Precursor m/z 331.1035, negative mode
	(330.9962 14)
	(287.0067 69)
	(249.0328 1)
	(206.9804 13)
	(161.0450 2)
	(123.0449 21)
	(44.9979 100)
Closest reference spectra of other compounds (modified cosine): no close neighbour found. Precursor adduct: [M+HCOO]-. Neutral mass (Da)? 286.1053. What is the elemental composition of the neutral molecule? C13H18O7. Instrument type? Orbitrap ID-X. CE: NCE 20%.
